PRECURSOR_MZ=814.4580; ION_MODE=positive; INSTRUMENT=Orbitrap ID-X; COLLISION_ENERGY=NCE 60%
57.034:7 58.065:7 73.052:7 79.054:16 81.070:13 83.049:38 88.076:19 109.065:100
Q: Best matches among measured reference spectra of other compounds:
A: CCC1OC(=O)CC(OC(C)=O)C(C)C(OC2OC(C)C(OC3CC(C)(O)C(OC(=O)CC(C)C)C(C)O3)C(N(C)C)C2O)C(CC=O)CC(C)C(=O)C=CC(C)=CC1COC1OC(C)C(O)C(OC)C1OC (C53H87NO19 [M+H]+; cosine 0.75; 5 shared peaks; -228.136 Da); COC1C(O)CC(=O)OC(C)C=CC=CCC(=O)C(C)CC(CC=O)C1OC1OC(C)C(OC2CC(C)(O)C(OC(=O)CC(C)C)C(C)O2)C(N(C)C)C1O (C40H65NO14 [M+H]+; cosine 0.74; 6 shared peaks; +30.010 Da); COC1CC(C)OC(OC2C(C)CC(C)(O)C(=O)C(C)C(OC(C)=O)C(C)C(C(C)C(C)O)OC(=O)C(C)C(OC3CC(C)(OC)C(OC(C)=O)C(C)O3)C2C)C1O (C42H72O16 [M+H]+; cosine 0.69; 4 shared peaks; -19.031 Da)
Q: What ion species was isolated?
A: [M+H]+
Q: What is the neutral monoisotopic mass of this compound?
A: 813.4511
Q: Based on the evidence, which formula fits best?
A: C41H67NO15
Q: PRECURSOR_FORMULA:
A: C41H68NO15+
Q: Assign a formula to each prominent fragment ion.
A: 109.065 C7H9O+; 88.076 C4H10NO+; 83.049 C5H7O+; 81.070 C6H9+; 79.054 C6H7+; 73.052 C3H7NO+; 58.065 C3H8N+; 57.034 C3H5O+
Q: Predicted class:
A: Carbohydrates and carbohydrate conjugates
Q: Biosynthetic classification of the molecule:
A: Polyketides / Macrolides
Q: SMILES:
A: CCC(=O)OC1CC(=O)OC(C)CC=CC=CC(O)C(C)CC(CC=O)C(OC2OC(C)C(OC3CC(C)(O)C(OC(=O)CC)C(C)O3)C(N(C)C)C2O)C1OC
Q: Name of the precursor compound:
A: Midecamycin
Q: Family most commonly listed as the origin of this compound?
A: Streptomycetaceae
